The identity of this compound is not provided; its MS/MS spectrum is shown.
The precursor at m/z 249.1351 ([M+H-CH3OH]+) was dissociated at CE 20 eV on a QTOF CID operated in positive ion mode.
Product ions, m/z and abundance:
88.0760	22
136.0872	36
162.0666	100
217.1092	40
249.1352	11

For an [M+H-CH3OH]+ ion, the uncharged species has mass 249.1351 + 31.0189 = 280.1540 Da.
The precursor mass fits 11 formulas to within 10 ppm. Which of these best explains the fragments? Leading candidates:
C13H20N4O3 +1.8 ppm, 100%
C11H25N2O4P -4.1 ppm, 100%
C12H25ClN2O3 -4.8 ppm, 100%
Parsimony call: C13H20N4O3 (+1.8 ppm, RDBE 6) beats C11H25N2O4P, which covers the fragments equally but needs more heteroatom kinds.
Fragment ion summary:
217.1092 C11H13N4O+, loss of methanol (CH4O)
162.0666 C8H8N3O+, loss of C4H9NO
136.0872 C7H10N3+, loss of C5H7NO2
88.0760 C4H10NO+, loss of C8H7N3O
Fragments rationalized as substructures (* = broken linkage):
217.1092 *C(*)C(C)NC(=O)Nc1ccc(C2CC2)nn1
162.0666 *C(=O)Nc1ccc(C2CC2)nn1
136.0872 *Nc1ccc(C2CC2)nn1
Final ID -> COC(OC)C(C)NC(=O)Nc1ccc(C2CC2)nn1 | C13H20N4O3
